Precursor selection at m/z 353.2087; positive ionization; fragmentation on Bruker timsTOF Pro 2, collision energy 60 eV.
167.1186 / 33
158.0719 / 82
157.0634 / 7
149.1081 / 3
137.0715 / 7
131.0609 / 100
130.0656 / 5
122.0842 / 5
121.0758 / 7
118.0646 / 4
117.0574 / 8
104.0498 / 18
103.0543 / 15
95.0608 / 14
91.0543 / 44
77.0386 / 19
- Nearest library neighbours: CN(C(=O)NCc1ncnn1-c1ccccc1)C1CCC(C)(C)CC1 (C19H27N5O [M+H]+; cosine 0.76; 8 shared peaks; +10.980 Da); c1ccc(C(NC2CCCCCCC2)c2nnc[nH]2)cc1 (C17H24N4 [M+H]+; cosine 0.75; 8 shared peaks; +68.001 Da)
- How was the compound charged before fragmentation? [M+H]+
- Neutral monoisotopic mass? 352.2012
- Which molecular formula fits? C19H24N6O
- Label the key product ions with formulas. 167.1186 C9H15N2O+, 158.0719 C9H8N3+, 131.0609 C8H7N2+, 91.0543 C7H7+, 77.0386 C6H5+
- Are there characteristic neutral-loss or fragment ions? 91.0543 = benzyl/tropylium; 77.0386 = phenyl
- Proposed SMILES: Cn1nccc1C1OCCCC1CNC(c1ccccc1)c1nnc[nH]1
